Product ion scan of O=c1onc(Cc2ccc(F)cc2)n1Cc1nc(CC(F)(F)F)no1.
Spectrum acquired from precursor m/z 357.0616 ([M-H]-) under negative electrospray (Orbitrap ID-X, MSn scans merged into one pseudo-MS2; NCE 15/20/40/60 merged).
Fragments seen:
BEGIN PEAKS
165.0276=62
134.0410=100
114.0350=9
108.0067=11
88.0004=16
64.0192=13
56.0141=33
41.9982=45
END PEAKS
